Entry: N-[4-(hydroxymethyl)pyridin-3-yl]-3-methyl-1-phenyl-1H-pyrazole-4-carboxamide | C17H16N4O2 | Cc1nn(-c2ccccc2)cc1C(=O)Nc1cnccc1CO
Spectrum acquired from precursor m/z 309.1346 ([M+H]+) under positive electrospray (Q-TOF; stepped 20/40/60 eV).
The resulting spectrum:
strong (>30%): 107.0610 [C6H7N2+] 185.0718 [C11H9N2O+] 309.1356 [C17H17N4O2+]
medium (5-30%): 78.0351 [C5H4N+] 79.0425 [C5H5N+] 80.0504 [C5H6N+] 116.0502 203.0824
weak (<5%): 77.0396 [C6H5+]
